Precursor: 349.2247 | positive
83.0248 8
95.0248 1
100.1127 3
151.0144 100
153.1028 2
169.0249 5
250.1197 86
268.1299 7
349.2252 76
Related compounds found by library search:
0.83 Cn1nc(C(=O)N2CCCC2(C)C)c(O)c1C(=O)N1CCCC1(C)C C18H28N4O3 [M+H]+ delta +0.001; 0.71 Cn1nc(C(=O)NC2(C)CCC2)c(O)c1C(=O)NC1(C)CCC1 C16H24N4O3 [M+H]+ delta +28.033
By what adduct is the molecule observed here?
[M+H]+
Which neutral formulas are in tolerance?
C16H25FN8 (-3.4 ppm), C18H28N4O3 (+3.7 ppm), C15H32N4O3S (-6.0 ppm), C13H29ClN8O (+6.1 ppm), C23H28N2O (-7.9 ppm); 20 CHNOPSFCl formulas within 10 ppm
Formula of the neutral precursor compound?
C18H28N4O3
Top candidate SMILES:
Cn1nc(C(=O)N2CCC(C)(C)C2)c(O)c1C(=O)N1CCC(C)(C)C1
Which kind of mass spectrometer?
Bruker timsTOF Pro 2
Collision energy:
stepped 20/40/60 eV
Collision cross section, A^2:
190.4
